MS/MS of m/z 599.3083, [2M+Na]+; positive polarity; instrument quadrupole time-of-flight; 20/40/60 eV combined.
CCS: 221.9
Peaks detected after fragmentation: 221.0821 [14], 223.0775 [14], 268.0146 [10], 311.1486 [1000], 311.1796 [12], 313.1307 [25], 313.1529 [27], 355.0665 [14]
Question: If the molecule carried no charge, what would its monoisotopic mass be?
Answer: 288.1586
Question: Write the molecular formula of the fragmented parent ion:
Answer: C30H40N8NaO4+
Question: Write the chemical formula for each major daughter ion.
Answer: 311.1486 C15H20N4NaO2+
Question: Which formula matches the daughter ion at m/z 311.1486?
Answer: C15H20N4NaO2+
Question: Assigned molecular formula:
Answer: C15H20N4O2
Question: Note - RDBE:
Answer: 8
Question: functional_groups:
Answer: alcohol; methoxy; tertiary amine; benzene ring; pyrrolidine
Question: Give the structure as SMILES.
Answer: COC1CC(CO)N(Cc2cnn(-c3ccccc3)n2)C1
